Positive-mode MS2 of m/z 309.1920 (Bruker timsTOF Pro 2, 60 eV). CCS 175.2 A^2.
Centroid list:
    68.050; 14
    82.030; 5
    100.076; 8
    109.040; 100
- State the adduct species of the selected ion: [M+H]+
- Monoisotopic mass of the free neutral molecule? 308.1848
- What's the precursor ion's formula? C15H25N4O3+
- m/z 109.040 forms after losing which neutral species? C10H20N2O2
- Molecular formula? C15H24N4O3
- Which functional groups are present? amide, methoxy, pyrrolidine, pyrazole
- SMILES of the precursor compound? COC1CC(C(N)=O)N(C(=O)c2cn(C(C)(C)C)nc2C)C1
